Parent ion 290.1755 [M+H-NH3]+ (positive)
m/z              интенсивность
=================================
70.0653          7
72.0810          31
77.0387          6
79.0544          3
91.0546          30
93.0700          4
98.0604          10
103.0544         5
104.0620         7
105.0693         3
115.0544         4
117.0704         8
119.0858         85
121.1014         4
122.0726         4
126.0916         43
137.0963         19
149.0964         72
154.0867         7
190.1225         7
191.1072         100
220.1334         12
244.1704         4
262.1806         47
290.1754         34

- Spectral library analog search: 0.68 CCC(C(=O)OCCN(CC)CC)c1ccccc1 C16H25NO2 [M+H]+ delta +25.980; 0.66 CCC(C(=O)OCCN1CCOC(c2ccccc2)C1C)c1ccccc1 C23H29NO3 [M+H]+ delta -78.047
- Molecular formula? C17H26N2O3
- Structure, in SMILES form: C(C)(C)(CNC(=O)CCOc1cc(C)cc(C)c1C)C(N)=O
- MS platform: Bruker timsTOF Pro 2
- Which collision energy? stepped 20/40/60 eV
- Collision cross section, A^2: 174.0
